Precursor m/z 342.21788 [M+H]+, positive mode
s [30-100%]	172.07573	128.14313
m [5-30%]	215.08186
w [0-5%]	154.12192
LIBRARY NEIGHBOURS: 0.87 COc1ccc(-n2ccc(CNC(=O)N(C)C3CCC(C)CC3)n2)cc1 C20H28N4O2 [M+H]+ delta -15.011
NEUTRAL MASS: 341.2103
FORMULA: C20H27N3O2
SMILES: CC(C)C1CCCN(C(=O)NCc2cc3ccccc3n(C)c2=O)C1
INSTRUMENT: Orbitrap ID-X
COLLISION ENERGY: NCE 30
